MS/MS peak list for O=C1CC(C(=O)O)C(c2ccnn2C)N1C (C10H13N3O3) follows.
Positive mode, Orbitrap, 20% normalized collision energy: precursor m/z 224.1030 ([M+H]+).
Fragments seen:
over 30% | 224.1031 [C10H14N3O3+]
5 to 30% | 206.0924 [C10H12N3O2+], 180.1132 [C9H14N3O+], 178.0976 [C9H12N3O+], 149.0709 [C8H9N2O+], 142.0498 [C6H8NO3+], 83.0602 [C4H7N2+]
